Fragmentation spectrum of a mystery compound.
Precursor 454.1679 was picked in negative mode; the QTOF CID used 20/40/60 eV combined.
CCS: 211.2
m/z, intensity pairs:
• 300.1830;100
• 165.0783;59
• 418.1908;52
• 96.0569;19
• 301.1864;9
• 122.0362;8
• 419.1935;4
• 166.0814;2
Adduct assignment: [M+Cl]-. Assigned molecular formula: C20H29N5O3S. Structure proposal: Cc1cc(NC(=O)CN(C)Cc2ccccc2N(C)C)n(C2CCS(=O)(=O)C2)n1.
